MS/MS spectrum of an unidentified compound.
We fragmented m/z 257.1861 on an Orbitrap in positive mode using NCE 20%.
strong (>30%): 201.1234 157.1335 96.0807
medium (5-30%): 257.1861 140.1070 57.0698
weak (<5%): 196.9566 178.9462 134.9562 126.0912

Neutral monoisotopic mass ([M+H]+): 257.1861 - 1.0073 = 256.1788 Da
The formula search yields C13H24N2O3 as the only fit within 5 ppm (error +0.5 ppm; RDBE 3).
Fragment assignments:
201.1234 C9H17N2O3+, loss of butene (C4H8)
157.1335 C8H17N2O+, loss of a Boc group, as isobutene + CO2 (C5H8O2)
140.1070 C8H14NO+, loss of C5H11NO2
96.0807 C6H10N+, loss of C7H15NO3
57.0698 C4H9+, loss of C9H16N2O3; butyl cation
Pieces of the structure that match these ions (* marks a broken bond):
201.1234 *OC(=O)N1CCC2(CC1)CNCCO2
157.1335 *N1CCC2(CC1)CNCCO2
140.1070 *CCC1(CC*)CNCCO1
57.0698 *C(C)(C)C
Taken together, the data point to CC(C)(C)OC(=O)N1CCC2(CC1)CNCCO2 (C13H24N2O3).
